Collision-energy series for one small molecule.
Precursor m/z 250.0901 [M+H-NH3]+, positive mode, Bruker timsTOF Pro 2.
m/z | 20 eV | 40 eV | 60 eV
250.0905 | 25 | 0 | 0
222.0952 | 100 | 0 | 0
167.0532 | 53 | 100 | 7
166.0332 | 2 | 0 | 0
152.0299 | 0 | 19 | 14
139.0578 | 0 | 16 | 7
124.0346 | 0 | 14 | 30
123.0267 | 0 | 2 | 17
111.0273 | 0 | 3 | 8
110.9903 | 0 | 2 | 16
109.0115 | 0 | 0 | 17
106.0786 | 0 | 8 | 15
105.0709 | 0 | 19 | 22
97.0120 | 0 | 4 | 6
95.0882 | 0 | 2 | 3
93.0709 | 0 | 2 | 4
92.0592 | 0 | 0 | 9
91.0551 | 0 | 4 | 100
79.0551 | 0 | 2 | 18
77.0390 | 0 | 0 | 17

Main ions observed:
222.0952 C12H16NOS+; 167.0532 C9H11OS+; 152.0299 C8H8OS+; 139.0578 C8H11S+; 124.0346 C7H8S+; 123.0267 C7H7S+; 110.9903 C5H3OS+
What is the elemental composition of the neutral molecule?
C13H18N2O2S
Q: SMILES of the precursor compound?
C1(NC(=O)c2ccc(C(C)(C)C)s2)(C(N)=O)CC1
